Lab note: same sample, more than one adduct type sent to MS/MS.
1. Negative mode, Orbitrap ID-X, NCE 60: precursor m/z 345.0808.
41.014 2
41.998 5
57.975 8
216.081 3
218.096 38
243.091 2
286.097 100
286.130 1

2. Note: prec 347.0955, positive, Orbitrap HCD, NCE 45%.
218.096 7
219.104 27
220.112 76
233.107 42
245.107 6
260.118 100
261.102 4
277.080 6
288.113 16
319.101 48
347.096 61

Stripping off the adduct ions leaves 346.0881 from 345.0808 as [M-H]-, 346.0882 from 347.0955 as [M+H]+.
Which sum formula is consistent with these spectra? C19H14N4OS. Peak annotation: from the [M+H]+ precursor, 319.101 C18H15N4S+; 233.107 C16H13N2+; 220.112 C16H14N+; 219.104 C16H13N+; 218.096 C16H12N+. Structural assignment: Cc1ccccc1-c1cc(C(=O)Nc2nncs2)c2ccccc2n1.
